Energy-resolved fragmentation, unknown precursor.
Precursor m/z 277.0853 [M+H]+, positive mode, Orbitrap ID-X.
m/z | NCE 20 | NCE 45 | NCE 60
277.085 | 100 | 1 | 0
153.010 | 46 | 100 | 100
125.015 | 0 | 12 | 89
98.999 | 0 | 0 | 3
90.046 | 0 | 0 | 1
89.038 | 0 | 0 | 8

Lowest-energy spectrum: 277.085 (C13H14ClN4O+) on top. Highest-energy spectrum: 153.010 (C8H6ClO+) on top.
{"fragments": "153.010 C8H6ClO+; 125.015 C7H6Cl+", "formula": "C13H13ClN4O", "smiles": "Cc1cccc(C(=O)N2CCn3cnnc3C2)c1Cl"}
